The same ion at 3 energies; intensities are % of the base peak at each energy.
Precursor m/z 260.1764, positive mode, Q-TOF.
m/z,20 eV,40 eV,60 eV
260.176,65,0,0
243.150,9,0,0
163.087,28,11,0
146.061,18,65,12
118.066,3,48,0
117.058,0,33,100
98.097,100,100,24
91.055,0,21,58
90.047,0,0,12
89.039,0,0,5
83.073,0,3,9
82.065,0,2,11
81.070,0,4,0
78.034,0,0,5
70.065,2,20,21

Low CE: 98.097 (C6H12N+) most intense. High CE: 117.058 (C8H7N+) most intense.
Name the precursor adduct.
[M+H]+
Deduce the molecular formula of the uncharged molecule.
C15H21N3O
Write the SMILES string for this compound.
C1CCC(NC(=O)c2cccnc2C2CC2)C(C)N1
